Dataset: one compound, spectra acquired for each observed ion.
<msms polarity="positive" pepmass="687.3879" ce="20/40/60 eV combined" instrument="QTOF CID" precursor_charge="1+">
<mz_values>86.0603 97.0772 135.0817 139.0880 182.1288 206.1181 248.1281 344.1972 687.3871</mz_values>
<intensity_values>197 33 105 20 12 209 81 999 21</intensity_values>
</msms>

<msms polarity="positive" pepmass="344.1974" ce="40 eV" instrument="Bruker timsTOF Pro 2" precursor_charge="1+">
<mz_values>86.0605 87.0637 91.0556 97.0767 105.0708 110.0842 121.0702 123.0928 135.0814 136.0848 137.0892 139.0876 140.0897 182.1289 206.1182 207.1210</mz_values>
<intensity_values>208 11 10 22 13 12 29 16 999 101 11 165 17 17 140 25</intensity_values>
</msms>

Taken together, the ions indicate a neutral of 343.1903 from 687.3879 as [2M+H]+; 343.1901 from 344.1974 as [M+H]+.
- Write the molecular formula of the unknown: C19H25N3O3
- For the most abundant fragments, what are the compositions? from the [2M+H]+ precursor, 344.1972 C19H26N3O3+; 248.1281 C14H18NO3+; 206.1181 C12H16NO2+; 135.0817 C9H11O+; 86.0603 C4H8NO+
- SMILES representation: COc1ccc(CC(=O)N2CCOCC2c2c(C)n[nH]c2C)c(C)c1
